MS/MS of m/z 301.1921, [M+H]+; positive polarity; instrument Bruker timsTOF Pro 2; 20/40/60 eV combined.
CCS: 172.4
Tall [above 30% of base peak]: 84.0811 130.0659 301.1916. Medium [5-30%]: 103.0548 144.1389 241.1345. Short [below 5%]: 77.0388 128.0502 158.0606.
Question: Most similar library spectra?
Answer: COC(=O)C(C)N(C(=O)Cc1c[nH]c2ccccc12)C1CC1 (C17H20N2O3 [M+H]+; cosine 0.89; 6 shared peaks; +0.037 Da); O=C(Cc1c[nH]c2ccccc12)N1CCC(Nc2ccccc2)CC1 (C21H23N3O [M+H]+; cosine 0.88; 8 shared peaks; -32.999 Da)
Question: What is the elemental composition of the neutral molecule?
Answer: C18H24N2O2
Question: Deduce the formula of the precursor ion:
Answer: C18H25N2O2+
Question: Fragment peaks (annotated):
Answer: 241.1345 C15H17N2O+, 130.0659 C9H8N+, 84.0811 C5H10N+
Question: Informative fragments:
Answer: 130.0659 = indolylmethyl (quinolinium), 84.0811 = tetrahydropyridinium (piperidine type), 77.0388 = phenyl
Question: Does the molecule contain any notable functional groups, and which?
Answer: amide, benzene ring, indole, piperidine
Question: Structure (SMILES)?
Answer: CCCOC1CCCN(C(=O)Cc2c[nH]c3ccccc23)C1
